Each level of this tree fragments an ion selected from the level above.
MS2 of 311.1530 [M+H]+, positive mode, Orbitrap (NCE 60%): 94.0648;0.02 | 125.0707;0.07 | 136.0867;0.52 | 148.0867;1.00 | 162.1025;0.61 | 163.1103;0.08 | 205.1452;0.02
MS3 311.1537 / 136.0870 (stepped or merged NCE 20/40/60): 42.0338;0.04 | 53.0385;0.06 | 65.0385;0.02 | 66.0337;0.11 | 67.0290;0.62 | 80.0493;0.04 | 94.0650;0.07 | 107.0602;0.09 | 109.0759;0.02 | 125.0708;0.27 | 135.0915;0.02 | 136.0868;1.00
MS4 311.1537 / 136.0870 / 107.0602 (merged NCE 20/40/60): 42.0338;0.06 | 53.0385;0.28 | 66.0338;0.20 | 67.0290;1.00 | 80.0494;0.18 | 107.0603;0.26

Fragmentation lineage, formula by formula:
C14H23N4O2S+, minus C7H13NO2S gives C7H10N3+, minus CH3N gives C6H7N2+
Give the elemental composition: C14H22N4O2S. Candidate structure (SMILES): Cc1cc(C)nc(N2CC(CN(C)S(=O)(=O)C3CC3)C2)n1.
